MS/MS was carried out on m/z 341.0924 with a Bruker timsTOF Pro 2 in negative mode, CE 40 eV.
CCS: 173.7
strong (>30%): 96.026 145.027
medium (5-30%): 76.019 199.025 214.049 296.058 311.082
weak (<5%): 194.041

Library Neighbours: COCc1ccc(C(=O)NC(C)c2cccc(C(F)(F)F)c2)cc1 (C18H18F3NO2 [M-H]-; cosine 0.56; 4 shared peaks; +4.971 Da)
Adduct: [M-H]-
Candidate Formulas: C16H14F4N2O2 (+1.6 ppm), C14H20ClN4O2P (-4.6 ppm), C18H21ClF2S (-7.0 ppm), C17H18N4S2 (+7.0 ppm), C13H18F4N2O2S (-8.3 ppm); 90 CHNOPSFCl formulas within 10 ppm
Formula: C16H14F4N2O2
Fragments: 311.082 C15H11F4N2O-, 296.058 C14H8F4N2O-, 214.049 C10H7F3NO-, 145.027 C7H4F3-, 76.019 C5H2N-
Smiles: CC(CO)(NC(=O)c1cncc(F)c1)c1cccc(C(F)(F)F)c1
